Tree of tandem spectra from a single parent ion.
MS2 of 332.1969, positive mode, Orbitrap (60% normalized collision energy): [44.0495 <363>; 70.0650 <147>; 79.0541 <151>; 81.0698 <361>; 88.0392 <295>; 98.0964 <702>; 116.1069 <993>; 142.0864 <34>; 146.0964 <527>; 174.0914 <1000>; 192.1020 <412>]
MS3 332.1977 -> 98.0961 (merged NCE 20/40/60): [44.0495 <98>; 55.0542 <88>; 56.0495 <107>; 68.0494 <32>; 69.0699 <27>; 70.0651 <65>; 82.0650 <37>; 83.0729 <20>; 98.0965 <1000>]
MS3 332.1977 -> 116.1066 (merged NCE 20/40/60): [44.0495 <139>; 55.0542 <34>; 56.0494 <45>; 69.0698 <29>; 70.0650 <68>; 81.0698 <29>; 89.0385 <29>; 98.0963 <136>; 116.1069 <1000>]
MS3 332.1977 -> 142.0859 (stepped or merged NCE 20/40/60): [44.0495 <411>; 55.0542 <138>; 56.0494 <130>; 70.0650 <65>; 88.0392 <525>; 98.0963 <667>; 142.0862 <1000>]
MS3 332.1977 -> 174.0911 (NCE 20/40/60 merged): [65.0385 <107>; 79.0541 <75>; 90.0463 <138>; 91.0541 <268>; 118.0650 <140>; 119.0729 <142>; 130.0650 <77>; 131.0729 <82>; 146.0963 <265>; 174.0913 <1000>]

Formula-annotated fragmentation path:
C18H26N3O3+ -(C12H14N2O3)-> C6H12N+
C18H26N3O3+ -(C12H12N2O2)-> C6H14NO+
C18H26N3O3+ -(C11H14N2O)-> C7H12NO2+
C18H26N3O3+ -(C7H14N2O2)-> C11H12NO+
{"adduct": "[M+H]+", "formula": "C18H25N3O3", "smiles": "C1(=O)CCCN1c1cccc(CNC(=O)N2CCCC(CO)C2)c1"}
